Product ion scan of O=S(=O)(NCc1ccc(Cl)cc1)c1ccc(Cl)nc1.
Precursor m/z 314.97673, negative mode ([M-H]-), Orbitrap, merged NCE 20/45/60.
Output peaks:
314.97553 1.00
64.96964 0.27
111.99528 0.19
175.95690 0.13
63.96182 0.07
